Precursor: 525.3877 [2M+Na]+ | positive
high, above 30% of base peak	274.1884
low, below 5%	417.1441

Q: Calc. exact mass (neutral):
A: 251.1998
Q: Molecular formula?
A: C14H25N3O
Q: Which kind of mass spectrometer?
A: Bruker timsTOF Pro 2
Q: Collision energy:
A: 40 eV
Q: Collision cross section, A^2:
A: 237.0
